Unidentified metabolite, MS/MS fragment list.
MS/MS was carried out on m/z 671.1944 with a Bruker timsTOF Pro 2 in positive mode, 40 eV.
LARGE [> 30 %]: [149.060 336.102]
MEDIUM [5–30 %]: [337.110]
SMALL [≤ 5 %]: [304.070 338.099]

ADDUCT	[2M+H]+
FORMULA	C15H17N3O4S
GROUPS	ester; methoxy; benzene ring
SMILES	COC(=O)CCc1nnc(NCc2ccc3c(c2)OCCO3)s1
